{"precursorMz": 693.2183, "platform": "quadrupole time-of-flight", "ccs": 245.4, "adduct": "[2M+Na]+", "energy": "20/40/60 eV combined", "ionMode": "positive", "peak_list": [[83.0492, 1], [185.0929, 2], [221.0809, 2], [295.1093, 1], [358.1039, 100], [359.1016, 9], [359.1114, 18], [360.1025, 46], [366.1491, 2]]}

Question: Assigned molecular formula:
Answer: C15H18ClN5O2
Question: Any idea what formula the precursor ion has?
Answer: C30H36Cl2N10NaO4+
Question: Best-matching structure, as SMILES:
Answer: Cn1cnnc1C1CC(O)C(CNC(=O)c2cncc(Cl)c2)C1
